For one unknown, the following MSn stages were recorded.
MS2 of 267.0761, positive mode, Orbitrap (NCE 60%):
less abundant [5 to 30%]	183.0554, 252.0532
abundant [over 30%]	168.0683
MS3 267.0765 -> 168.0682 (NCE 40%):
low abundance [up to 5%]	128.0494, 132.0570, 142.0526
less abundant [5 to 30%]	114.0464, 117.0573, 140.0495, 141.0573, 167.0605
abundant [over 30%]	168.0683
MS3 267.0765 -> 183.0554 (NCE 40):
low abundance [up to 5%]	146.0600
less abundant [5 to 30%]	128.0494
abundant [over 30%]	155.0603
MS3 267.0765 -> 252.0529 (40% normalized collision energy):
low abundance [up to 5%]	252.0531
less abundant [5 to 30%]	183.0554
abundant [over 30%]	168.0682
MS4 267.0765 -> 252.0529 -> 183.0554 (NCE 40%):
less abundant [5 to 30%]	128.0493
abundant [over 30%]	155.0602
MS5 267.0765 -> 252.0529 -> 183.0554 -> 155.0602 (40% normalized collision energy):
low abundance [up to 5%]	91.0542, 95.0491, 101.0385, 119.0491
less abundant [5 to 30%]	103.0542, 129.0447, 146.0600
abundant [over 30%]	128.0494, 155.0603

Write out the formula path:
C15H11N2O3+ -(CH3)-> C14H8N2O3+
1. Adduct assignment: [M+H]+
2. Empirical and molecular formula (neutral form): C15H10N2O3
3. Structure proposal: COc1c(O)c(=O)n2c3ccccc3c3ccnc1c32
4. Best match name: Nigakinone
5. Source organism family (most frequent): Simaroubaceae
